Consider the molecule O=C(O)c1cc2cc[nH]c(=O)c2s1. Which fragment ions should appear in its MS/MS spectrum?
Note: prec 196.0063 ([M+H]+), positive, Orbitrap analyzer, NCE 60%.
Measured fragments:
63.0230;154
80.0495;91
86.0036;148
90.0339;477
106.9951;209
134.0060;999 <C7H4NS+>
152.0165;259 <C7H6NOS+>
177.9959;418 <C8H4NO2S+>
